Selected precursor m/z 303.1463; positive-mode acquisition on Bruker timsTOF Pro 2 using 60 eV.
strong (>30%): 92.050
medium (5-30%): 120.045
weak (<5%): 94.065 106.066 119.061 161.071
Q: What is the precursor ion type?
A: [M+H]+
Q: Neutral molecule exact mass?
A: 302.1379
Q: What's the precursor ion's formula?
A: C15H19N4O3+
Q: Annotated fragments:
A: 120.045 C7H6NO+; 92.050 C6H6N+
Q: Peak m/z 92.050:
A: C6H6N+
Q: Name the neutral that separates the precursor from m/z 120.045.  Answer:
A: C8H13N3O2
Q: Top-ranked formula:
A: C15H18N4O3
Q: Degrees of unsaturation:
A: 9
Q: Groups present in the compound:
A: amide; methoxy; pyridine; pyrrolidine
Q: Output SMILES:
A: COC1CC(c2nc(C)no2)N(C(=O)c2ccc(C)nc2)C1
